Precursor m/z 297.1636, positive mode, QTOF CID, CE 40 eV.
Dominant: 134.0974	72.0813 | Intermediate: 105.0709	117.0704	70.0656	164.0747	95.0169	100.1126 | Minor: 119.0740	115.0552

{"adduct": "[M+H]+", "formula": "C15H24N2O2S", "groups": "tertiary amine; sulfonamide; benzene ring", "name": "N-[2-methyl-2-(1,2,3,4-tetrahydroisoquinolin-2-yl)propyl]ethane-1-sulfonamide", "smiles": "CCS(=O)(=O)NCC(C)(C)N1CCc2ccccc2C1"}
